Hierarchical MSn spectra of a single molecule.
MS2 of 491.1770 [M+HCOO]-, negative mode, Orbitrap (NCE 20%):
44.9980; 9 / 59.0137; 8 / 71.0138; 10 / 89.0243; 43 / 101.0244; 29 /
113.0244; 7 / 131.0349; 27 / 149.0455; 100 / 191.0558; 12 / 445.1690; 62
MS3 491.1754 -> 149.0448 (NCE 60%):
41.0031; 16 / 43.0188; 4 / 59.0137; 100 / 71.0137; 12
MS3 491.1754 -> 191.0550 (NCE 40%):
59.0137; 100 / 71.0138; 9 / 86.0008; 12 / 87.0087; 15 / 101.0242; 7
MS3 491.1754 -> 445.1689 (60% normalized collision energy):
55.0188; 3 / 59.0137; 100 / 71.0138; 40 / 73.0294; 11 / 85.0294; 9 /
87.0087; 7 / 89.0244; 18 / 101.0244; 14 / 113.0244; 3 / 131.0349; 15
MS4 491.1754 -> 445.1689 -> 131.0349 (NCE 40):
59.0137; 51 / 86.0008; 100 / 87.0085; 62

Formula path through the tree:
C21H31O13- -(C16H22O8)-> C5H9O5-
C21H31O13- -(C14H20O7)-> C7H11O6-
C21H31O13- -(CH2O2)-> C20H29O11- -(C15H22O7)-> C5H7O4-
1. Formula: C20H30O11
2. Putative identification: 2-(4-methoxyphenyl)ethyl 6-O-a-L-arabinopyranosyl-b-D-glucopyranoside
3. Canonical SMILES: C1(O)C(O)C(COC2OCC(O)C(O)C2O)OC(OCCc2ccc(OC)cc2)C1O
4. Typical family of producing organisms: Crassulaceae
